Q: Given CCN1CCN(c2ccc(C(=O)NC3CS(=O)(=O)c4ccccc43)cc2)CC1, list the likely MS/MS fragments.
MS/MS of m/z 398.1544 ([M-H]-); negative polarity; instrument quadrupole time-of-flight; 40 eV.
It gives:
big peaks [above 30% of base peak] | 231.150 / 334.194
mid-size peaks [5-30%] | 116.050 / 232.148 / 304.183 / 307.183
small peaks [below 5%] | 119.049 / 165.001 / 189.139 / 249.104 / 265.171 / 352.149
Collision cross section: 220.1
